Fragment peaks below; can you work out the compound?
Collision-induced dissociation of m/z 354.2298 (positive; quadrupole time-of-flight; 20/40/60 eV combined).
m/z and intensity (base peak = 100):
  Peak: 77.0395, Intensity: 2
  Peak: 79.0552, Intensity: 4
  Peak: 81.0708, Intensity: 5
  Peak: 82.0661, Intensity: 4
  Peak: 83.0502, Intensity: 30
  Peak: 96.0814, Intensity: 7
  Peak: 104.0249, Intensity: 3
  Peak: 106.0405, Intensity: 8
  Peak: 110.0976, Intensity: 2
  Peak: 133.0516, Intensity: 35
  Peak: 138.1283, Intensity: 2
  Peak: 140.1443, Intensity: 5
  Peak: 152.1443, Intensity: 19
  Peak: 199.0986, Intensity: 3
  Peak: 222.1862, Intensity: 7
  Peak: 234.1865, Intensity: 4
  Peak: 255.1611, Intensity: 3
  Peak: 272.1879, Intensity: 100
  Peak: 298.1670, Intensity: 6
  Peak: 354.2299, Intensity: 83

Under [M+H]+, neutral M equals 354.2298 - 1.0073 = 353.2225 Da.
Mass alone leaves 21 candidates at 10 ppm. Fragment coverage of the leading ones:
C18H32N3O2P -2.0 ppm, 83%
C20H27N5O +2.7 ppm, 100%
C19H31NO5 +6.5 ppm, 81%
Given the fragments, C20H27N5O is the most plausible formula (+2.7 ppm; RDBE 10).
Key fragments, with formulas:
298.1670 C16H20N5O+, loss of C4H8
272.1879 C15H22N5+, loss of C5H6O
222.1862 C14H24NO+, loss of C6H4N4
152.1443 C10H18N+, loss of C10H10N4O
133.0516 C6H5N4+, loss of C14H23NO
106.0405 C5H4N3+, loss of C15H24N2O
96.0814 C6H10N+, loss of C14H18N4O
83.0502 C5H7O+, loss of C15H21N5
81.0708 C6H9+, loss of C14H19N5O
Pieces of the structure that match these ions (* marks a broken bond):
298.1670 *C(=O)N1CCC2(CC1)CN(c1cnc(C#N)cn1)C2C(C)C
272.1879 *N1CCC2(CC1)CN(c1cnc(C#N)cn1)C2C(C)C
222.1862 *C(C(C)C)C1(*)CCN(C(=O)C2CC2C)CC1
133.0516 *CN(*)c1cnc(C#N)cn1
Structure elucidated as CC(C)C1N(c2cnc(C#N)cn2)CC12CCN(C(=O)C1CC1C)CC2; its formula is C20H27N5O.
